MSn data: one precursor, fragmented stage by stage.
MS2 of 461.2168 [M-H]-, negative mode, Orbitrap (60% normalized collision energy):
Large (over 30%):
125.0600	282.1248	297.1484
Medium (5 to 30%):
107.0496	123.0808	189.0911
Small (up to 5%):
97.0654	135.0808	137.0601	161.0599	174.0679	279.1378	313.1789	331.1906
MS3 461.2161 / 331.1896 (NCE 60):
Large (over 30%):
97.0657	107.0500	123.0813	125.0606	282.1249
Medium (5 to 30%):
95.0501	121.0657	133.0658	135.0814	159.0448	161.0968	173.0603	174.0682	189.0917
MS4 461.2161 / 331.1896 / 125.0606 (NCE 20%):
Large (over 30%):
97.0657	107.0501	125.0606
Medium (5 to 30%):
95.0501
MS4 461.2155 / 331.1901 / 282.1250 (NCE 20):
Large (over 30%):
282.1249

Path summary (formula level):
C25H33O8-, minus C5H6O4 gives C20H27O4-, minus C13H18O2 gives C7H9O2-
C25H33O8-, minus C5H6O4 gives C20H27O4-, minus C2H9O gives C18H18O3-
formula	C25H34O8
class	Steroids and steroid derivatives / Pregnane steroids
smiles	CC12CCC(=O)C=C1CCC1C2C(O)CC2(C)C1CCC2(O)C(=O)COC(=O)CCC(=O)O
name	hydrocortisone hemisuccinate
